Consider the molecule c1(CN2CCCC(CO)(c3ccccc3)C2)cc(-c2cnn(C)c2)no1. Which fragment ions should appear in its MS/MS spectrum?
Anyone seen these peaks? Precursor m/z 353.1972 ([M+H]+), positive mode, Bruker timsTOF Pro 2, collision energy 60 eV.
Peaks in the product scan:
91.0548 100 C7H7+
94.0655 17 C6H8N+
105.0703 21 C8H9+
108.0558 63 C5H6N3+
115.0549 18 C9H7+
117.0706 18 C9H9+
128.0627 43 C10H8+
129.0696 29 C10H9+
134.0722 41 C7H8N3+
143.0825 15
162.0665 14 C8H8N3O+
186.1287 22 C13H16N+
